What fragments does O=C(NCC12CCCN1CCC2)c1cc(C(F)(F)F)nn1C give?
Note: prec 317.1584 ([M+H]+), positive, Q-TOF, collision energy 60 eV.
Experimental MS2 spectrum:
124.113:100 96.081:89 110.097:54 177.028:26 82.066:9 95.086:8 122.097:8 81.070:8 108.081:7 80.050:7 94.066:6 83.074:6 79.055:5 77.039:3 70.066:3 93.071:2
Ion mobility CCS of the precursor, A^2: 173.2
